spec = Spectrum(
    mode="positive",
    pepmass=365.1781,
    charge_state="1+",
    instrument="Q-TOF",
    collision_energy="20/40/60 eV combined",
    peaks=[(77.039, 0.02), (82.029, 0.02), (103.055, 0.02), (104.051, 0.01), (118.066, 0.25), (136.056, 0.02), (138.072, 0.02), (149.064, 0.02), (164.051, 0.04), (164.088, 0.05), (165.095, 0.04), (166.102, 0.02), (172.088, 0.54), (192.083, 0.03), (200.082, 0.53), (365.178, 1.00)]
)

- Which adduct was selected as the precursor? [M+H]+
- So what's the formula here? C21H21FN4O
- Best-matching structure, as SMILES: Cc1cc(F)cc2c1N(C(=O)Cc1nnc(-c3ccccc3)n1C)CCC2
